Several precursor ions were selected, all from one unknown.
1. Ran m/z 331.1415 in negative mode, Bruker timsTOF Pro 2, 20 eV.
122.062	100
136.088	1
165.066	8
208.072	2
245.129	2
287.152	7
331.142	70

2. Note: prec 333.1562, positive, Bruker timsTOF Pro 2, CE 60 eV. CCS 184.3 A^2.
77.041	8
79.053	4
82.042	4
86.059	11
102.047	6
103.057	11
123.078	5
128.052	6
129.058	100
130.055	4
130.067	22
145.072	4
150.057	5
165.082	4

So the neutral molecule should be 332.1488 from 331.1415 as [M-H]-, 332.1489 from 333.1562 as [M+H]+.
FORMULA	C16H20N4O4
FRAGMENTS	from the [M+H]+ precursor, 150.057 C8H8NO2+; 130.055 C8H6N2+; 82.042 C3H4N3+
SMILES	CCCC(C(=O)O)n1ccc(NC(=O)c2noc3c2CCCC3)n1
